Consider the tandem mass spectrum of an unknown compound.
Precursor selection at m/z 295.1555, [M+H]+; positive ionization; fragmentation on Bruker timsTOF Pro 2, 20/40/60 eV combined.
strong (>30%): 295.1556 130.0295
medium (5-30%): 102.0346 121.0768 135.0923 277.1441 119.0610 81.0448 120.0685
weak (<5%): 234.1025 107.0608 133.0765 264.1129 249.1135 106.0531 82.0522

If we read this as [M+H]+, the neutral should be 295.1555 - 1.0073 = 294.1482 Da.
Considering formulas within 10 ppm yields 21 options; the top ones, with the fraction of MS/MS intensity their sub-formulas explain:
C17H18N4O +0.6 ppm, 100%
C14H19FN4O2 -3.3 ppm, 87%
C15H23N2O2P -5.1 ppm, 87%
C16H23ClN2O -5.7 ppm, 61%
C10H15FN10 +5.8 ppm, 67%
Chosen: C17H18N4O. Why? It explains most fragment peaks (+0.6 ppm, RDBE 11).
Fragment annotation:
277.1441 C17H17N4+, loss of water (H2O)
135.0923 C8H11N2+, loss of C9H8N2O
130.0295 C8H4NO+, loss of C9H15N3
121.0768 C7H9N2+, loss of C10H10N2O
119.0610 C7H7N2+, loss of C10H12N2O
102.0346 C7H4N+, loss of C10H15N3O
81.0448 C4H5N2+, loss of C13H14N2O
Annotation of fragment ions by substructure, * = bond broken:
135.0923 *CC1CCn2ccnc2C1
130.0295 *C(=O)c1ccc(C#N)cc1
121.0768 *C1CCn2ccnc2C1
119.0610 *C1CCn2ccnc2C1
Note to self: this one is CN(CC1CCn2ccnc2C1)C(=O)c1ccc(C#N)cc1, C17H18N4O.
Note: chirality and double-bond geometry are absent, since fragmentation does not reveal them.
